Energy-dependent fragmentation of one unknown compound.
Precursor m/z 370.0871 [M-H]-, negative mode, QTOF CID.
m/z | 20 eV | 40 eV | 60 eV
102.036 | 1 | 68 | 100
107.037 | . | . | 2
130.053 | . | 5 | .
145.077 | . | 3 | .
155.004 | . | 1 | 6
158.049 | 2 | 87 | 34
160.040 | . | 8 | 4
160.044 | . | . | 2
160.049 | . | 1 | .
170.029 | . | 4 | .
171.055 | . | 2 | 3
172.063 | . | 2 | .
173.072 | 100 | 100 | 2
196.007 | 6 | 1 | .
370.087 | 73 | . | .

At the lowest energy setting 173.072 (C10H9N2O-) is the base peak; at the highest, 102.036 (C7H4N-) is.
1. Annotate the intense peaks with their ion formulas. 173.072 C10H9N2O-, 102.036 C7H4N-
2. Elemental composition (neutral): C18H17N3O4S
3. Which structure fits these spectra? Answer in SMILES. Cn1nc(CC(=O)Nc2ccc(S(C)(=O)=O)cc2)c2ccccc2c1=O
4. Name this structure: N-(4-methanesulfonylphenyl)-2-(3-methyl-4-oxo-3,4-dihydrophthalazin-1-yl)acetamide
